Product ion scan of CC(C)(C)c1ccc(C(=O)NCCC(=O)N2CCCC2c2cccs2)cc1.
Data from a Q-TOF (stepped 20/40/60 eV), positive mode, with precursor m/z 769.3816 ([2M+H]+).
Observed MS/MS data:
- strong (above 30% of base peak): 385.195 [C22H29N2O2S+]
- medium (5-30%): 161.098 / 232.134 [C14H18NO2+]
Collision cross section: 280.6
